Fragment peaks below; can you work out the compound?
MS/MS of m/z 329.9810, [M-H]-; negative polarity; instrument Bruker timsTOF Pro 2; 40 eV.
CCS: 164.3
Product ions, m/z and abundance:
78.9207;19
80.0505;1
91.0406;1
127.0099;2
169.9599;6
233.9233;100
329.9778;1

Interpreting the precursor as [M-H]- gives M = 329.9810 + 1.0073, i.e. 330.9883 Da.
The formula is C12H14BrNO3S (+1.5 ppm, RDBE 6).
Identify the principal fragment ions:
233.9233 C6H5BrNO2S-, loss of C6H8O
78.9207 Br-, loss of C12H13NO3S; bromide
Bond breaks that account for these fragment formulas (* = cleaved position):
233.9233 *NS(=O)(=O)c1ccc(Br)cc1
Confirmed: O=S(=O)(NC1C=CC(CO)C1)c1ccc(Br)cc1 (C12H14BrNO3S).
